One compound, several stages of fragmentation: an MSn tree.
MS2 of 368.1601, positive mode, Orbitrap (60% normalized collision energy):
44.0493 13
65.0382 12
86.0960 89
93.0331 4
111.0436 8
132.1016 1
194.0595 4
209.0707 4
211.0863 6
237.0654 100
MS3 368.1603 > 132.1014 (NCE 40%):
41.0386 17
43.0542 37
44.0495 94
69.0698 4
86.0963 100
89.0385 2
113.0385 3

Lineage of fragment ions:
C20H22N3O4+ -(C14H8N2O2)-> C6H14NO2+
Adduct	[M+H]+
Formula	C20H21N3O4
Smiles	CC(C)CC(NC(=O)Nc1cccc(-c2nc3ccccc3o2)c1)C(=O)O
